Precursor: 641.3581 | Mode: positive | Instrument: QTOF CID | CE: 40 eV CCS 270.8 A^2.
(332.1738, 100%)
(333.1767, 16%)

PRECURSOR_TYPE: [2M+Na]+. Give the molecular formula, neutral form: C19H23N3O. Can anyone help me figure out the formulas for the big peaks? 332.1738 C19H23N3NaO+.
